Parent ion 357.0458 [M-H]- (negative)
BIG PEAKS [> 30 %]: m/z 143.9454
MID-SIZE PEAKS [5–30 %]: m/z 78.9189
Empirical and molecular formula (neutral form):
C14H19BrN2O4
Proposed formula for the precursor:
C14H18BrN2O4-
Peak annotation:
143.9454 C4H3BrN-, 78.9189 Br-
Diagnostic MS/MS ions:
78.9189 = bromide
Putative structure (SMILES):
CC(C)n1cc(Br)cc1C(=O)N1CCOC(CC(=O)O)C1
MS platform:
Bruker timsTOF Pro 2
Energy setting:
60 eV
CCS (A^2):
176.5
